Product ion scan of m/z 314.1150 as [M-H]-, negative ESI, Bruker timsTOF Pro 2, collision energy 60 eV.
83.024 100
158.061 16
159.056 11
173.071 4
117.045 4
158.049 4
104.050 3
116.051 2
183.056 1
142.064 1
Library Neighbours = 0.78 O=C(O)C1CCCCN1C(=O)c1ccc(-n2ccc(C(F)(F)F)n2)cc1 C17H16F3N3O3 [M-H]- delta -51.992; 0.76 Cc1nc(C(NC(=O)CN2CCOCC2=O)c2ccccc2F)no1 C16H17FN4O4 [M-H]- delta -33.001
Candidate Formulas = C16H17N3O4 (+1.2 ppm), C12H21F3NO3P (+3.7 ppm), C10H18N7O3P (+4.5 ppm); 43 CHNOPSFCl formulas within 10 ppm
Formula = C16H17N3O4
Fragments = 159.056 C9H7N2O-; 158.061 C10H8NO-; 158.049 C9H6N2O-; 83.024 C3H3N2O-
Smiles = O=C(O)CC1(NC(=O)c2cccc(-n3cc[nH]c3=O)c2)CCC1
